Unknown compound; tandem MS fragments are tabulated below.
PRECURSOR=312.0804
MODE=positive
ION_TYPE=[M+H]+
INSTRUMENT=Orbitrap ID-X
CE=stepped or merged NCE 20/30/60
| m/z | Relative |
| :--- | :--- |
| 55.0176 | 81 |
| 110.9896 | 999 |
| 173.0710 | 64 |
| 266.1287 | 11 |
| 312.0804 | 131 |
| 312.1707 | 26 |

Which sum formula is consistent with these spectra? C16H13N3O2S
Annotation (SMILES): c1cccc(-c2noc(C3CN(C(=O)c4cccs4)C3)n2)c1
